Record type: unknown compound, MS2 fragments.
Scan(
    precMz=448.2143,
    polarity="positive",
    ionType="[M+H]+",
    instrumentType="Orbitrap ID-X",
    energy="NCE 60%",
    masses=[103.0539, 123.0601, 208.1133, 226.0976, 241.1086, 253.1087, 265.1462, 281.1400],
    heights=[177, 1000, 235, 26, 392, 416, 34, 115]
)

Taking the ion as [M+H]+, the neutral mass is 448.2143 - 1.0073 = 447.2070 Da.
Formula: C25H26FN5O2, -0.1 ppm, RDBE 15 (one of 68 candidates at 5 ppm).
Peak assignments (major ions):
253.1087 C14H13N4O+, loss of C11H14FNO
241.1086 C13H13N4O+, loss of C12H14FNO
208.1133 C12H15FNO+, loss of C13H12N4O
123.0601 C8H8F+, loss of C17H19N5O2
103.0539 C8H7+, loss of C17H20FN5O2
Explained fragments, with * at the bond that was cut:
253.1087 *Cn1nc(C)c2cn(-c3ccc(C)cc3)nc2c1=O
241.1086 *n1nc(C)c2cn(-c3ccc(C)cc3)nc2c1=O
208.1133 *CCCC(=O)NCCc1ccc(F)cc1
123.0601 *CCc1ccc(F)cc1
Taken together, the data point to K-Ras-PDEdelta-IN-1 (C25H26FN5O2; C(Cc1ccc(F)cc1)NC(=O)CCCn1nc(C)c2cn(-c3ccc(C)cc3)nc2c1=O).
